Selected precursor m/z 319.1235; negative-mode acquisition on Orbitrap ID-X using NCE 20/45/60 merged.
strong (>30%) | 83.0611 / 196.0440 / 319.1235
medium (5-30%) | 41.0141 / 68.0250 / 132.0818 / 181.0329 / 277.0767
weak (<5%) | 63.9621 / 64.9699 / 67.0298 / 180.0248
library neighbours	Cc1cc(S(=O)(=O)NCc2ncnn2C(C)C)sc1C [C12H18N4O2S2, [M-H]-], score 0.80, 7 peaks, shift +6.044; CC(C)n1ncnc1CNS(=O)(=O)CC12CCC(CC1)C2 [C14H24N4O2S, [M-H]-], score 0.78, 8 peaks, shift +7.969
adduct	[M-H]-
formula	C15H20N4O2S
fragments	277.0767 C12H13N4O2S-; 196.0440 C9H10NO2S-; 181.0329 C9H9O2S-; 68.0250 C2H2N3-; 67.0298 C3H3N2-
neutral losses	C3H6 (propene) to 277.0767
smiles	CC(C)n1ncnc1CNS(=O)(=O)c1ccc2c(c1)CCC2
